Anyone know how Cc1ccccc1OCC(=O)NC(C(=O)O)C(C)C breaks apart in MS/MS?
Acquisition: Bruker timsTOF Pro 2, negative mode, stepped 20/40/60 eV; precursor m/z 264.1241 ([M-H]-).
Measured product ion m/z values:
107.0503 : 100 C7H7O-, 264.1242 : 30 C14H18NO4-, 156.0667 : 21 C7H10NO3-, 116.0717 : 12 C5H10NO2-, 106.0425 : 4 C7H6O-, 126.0562 : 4 C6H8NO2-, 162.1288 : 3 C11H16N-
